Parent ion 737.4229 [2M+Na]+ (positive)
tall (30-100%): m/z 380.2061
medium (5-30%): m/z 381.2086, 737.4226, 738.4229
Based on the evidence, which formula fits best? C19H27N5O2. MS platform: Bruker timsTOF Pro 2. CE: 20 eV. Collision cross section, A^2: 265.3.
